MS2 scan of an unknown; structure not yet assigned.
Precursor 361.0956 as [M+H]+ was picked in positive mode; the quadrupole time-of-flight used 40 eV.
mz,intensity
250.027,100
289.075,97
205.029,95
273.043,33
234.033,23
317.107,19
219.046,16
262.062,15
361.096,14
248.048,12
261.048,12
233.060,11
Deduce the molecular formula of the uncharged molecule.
C18H17ClN2O4
Annotation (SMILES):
CC(C(=O)O)N(C(=O)c1ccc(Oc2ccncc2)c(Cl)c1)C1CC1
